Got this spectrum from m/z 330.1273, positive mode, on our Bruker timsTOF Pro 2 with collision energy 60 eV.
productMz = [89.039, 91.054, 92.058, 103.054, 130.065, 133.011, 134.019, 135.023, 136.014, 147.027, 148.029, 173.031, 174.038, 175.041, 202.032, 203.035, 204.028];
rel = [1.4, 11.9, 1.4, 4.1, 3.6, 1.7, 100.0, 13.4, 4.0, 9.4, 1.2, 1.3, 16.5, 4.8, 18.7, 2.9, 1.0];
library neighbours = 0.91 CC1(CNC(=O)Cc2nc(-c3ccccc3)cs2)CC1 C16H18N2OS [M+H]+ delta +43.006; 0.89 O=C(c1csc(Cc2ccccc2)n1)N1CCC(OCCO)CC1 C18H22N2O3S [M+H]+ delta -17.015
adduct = [M+H]+
neutral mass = 329.1198
candidate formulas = C17H19N3O2S (+0.7 ppm), C25H15N (-1.3 ppm), C11H24ClN3O4S (+7.3 ppm), C9H17F6N3O3 (+7.9 ppm); 53 CHNOPSFCl formulas within 10 ppm
formula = C17H19N3O2S
fragments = 202.032 C11H8NOS+; 174.038 C10H8NS+
smiles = CN(C)C(=O)C1(NC(=O)Cc2nc(-c3ccccc3)cs2)CC1
